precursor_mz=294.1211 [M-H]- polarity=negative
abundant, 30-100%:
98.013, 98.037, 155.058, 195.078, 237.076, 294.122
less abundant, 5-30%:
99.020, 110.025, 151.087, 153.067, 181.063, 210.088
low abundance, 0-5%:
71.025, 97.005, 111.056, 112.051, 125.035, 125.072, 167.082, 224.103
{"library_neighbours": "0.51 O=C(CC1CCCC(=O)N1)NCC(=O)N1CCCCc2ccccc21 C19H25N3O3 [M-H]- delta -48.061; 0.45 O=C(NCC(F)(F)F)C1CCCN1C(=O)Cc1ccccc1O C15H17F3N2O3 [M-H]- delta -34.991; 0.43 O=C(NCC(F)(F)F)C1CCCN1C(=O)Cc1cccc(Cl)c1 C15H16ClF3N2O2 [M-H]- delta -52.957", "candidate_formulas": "C12H17N5O4 (+1.1 ppm), C13H18FN5S (+5.7 ppm), C10H14FN9O (-7.3 ppm); 20 CHNOPSFCl formulas within 10 ppm", "formula": "C12H17N5O4", "precursor_ion": "C12H16N5O4-", "fragments": "195.078 C9H11N2O3-; 181.063 C8H9N2O3-; 155.058 C5H7N4O2-; 153.067 C7H9N2O2-; 151.087 C8H11N2O-; 110.025 C5H4NO2-; 98.037 C3H4N3O-", "smiles": "n1(CC(=O)NC2CC(=O)N(C(C)C)C2=O)ncn(C)c1=O", "instrument": "Bruker timsTOF Pro 2", "collision_energy": "20 eV", "ccs": "169.3"}
